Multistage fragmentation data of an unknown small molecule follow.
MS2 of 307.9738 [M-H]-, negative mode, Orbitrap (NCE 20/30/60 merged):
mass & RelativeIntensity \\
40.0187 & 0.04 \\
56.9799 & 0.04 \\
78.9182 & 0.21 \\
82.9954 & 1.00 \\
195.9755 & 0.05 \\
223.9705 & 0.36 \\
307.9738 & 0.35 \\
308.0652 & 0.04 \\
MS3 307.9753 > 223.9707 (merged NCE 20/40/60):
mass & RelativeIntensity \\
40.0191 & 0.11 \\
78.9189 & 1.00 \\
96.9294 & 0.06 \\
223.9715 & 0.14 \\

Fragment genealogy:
C13H11BrNOS- -(C4H4S)-> C9H7BrNO-
What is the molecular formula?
C13H12BrNOS
Propose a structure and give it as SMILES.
CC(NC(=O)c1cccs1)c1ccc(Br)cc1
